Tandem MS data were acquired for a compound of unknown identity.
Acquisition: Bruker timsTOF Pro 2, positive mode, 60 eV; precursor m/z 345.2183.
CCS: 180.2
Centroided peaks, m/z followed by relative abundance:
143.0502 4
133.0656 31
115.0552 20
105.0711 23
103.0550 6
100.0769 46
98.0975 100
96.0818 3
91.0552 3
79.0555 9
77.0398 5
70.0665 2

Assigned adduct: [M+H]+. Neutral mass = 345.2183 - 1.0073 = 344.2110 Da.
10 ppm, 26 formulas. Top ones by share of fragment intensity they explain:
C13H28N8OS +1.0 ppm, 91%
C20H28N2O3 +3.0 ppm, 100%
C14H29N6O2P +6.0 ppm, 91%
C13H25FN8O2 +7.5 ppm, 91%
The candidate C20H28N2O3 wins on explained fragment intensity; error +3.0 ppm, RDBE 8.
Product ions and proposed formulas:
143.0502 C10H7O+, loss of C10H22N2O2
133.0656 C9H9O+, loss of C11H20N2O2
115.0552 C9H7+, loss of C11H22N2O3
105.0711 C8H9+, loss of C12H20N2O3
103.0550 C8H7+, loss of C12H22N2O3
100.0769 C5H10NO+, loss of C15H19NO2; methylene-morpholinium
98.0975 C6H12N+, loss of C14H17NO3
79.0555 C6H7+, loss of C14H22N2O3
77.0398 C6H5+, loss of C14H24N2O3; phenyl
Confirmed: c12ccccc1CC(O)(C(=O)N1CCC(CN3CCOCC3)CC1)C2 (C20H28N2O3).
